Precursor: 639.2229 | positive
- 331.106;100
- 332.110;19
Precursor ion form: [2M+Na]+
Elemental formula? C15H17FN2O4
Instrument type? Bruker timsTOF Pro 2
Energy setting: stepped 20/40/60 eV
Collision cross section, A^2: 228.9
